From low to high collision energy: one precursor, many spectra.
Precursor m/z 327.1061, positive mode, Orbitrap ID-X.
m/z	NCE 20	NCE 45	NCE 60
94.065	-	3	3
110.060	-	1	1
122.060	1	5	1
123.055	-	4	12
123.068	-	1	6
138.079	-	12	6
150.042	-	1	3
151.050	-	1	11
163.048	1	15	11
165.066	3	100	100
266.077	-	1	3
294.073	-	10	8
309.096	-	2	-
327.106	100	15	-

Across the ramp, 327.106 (C14H14F3N4O2+) is the base peak at the low end and 165.066 (C8H9N2O2+) at the high end.
- which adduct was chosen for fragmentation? [M+H]+
- Which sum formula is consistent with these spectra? C14H13F3N4O2
- Compound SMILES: COc1cc(CNC(=O)c2cc(C(F)(F)F)nc(C)n2)ccn1
